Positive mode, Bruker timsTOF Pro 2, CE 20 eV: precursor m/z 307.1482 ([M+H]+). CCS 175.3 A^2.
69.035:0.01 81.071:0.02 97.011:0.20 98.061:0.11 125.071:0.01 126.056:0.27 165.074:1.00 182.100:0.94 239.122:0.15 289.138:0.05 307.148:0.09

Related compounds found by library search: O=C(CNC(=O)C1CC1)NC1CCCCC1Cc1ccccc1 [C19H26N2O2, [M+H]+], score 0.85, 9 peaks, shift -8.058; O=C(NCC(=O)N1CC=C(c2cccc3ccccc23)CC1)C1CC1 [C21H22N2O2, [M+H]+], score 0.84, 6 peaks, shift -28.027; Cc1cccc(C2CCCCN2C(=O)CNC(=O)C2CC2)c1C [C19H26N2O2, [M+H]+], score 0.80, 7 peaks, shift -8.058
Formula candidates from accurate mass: C13H23FN2O3S (-1.4 ppm), C16H22N2O2S (+2.4 ppm), C11H22F4N2OS (+6.6 ppm), C11H20F2N6S (-9.5 ppm); 32 CHNOPSFCl formulas within 10 ppm
Top-ranked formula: C16H22N2O2S
Which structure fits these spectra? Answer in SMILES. N(CC(=O)NCC1(c2cccs2)CCCC1)C(=O)C1CC1
What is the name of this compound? 2-(cyclopropylformamido)-N-{[1-(thiophen-2-yl)cyclopentyl]methyl}acetamide
